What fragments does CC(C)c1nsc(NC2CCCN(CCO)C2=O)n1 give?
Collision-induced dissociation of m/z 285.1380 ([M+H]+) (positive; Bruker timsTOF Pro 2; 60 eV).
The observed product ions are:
70.066 -> I=23
78.034 -> I=7
80.051 -> I=9
85.011 -> I=6
85.077 -> I=4
94.053 -> I=5
95.061 -> I=11
96.082 -> I=9
100.022 -> I=11
102.038 -> I=13
111.093 -> I=4
112.077 -> I=100
114.092 -> I=68
124.076 -> I=22
137.071 -> I=5
156.048 -> I=6
CCS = 165.0
